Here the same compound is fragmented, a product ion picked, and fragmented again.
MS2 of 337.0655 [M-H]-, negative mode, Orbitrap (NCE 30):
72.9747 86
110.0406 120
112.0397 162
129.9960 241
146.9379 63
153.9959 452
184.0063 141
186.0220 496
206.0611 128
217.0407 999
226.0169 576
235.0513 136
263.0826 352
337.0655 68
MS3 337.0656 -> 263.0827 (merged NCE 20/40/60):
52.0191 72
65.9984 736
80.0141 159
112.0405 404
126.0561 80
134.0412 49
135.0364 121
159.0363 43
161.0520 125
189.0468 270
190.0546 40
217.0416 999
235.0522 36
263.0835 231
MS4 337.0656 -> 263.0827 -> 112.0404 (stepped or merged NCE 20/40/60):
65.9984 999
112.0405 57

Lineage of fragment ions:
C15H14FN2O4S- -(C2H2OS)-> C13H12FN2O3- -(C8H6FNO)-> C5H6NO2-
Formula: C15H15FN2O4S
Smiles: CCOC(=O)C=C1SCC(=O)N1CC(=O)Nc1cccc(F)c1
